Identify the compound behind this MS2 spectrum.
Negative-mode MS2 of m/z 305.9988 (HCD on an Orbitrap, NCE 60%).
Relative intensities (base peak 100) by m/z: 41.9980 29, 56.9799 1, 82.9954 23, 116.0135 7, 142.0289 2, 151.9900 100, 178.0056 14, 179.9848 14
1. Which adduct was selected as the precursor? [M-H]-
2. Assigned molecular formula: C14H10ClNO3S
3. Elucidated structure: O=C(CC1(O)C(=O)Nc2ccc(Cl)cc21)c1cccs1
